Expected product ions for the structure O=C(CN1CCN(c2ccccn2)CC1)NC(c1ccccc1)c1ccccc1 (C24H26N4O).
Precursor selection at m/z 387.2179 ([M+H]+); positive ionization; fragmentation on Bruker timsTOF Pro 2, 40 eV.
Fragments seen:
Major (>30%): 167.0864 [C13H11+]
Moderate (5-30%): 121.0766 [C7H9N2+]	147.0922 [C9H11N2+]	152.0628	165.0706 [C13H9+]	176.1187 [C10H14N3+]
CCS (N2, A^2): 200.5
